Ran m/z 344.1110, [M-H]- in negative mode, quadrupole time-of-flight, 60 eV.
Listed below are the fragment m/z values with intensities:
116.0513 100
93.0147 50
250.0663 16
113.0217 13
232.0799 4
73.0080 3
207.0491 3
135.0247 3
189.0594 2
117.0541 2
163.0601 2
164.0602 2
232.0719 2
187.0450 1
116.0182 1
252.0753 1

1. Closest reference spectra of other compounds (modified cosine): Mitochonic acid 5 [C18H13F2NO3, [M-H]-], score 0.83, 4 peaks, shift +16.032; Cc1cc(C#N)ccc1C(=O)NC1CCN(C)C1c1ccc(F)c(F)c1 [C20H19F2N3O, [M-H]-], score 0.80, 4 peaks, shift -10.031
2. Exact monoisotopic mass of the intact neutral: 345.1176
3. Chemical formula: C19H17F2NO3
4. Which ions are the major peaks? 113.0217 C6H3F2-; 93.0147 C6H2F-; 73.0080 C6H-
5. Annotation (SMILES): O=C(O)Cc1cccc(C(=O)NC2(c3c(F)cccc3F)CCC2)c1
